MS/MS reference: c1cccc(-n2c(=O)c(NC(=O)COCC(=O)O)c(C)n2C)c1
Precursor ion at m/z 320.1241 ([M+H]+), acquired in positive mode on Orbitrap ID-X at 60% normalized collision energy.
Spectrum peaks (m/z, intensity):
strong (above 30% of base peak): 56.0492	83.0600	127.0498	141.0655	147.0913. medium (5-30%): 69.0444	95.0599	97.0393	104.0491	106.0648	109.0393	123.0549	175.0864	202.0973	214.0974	216.1131.
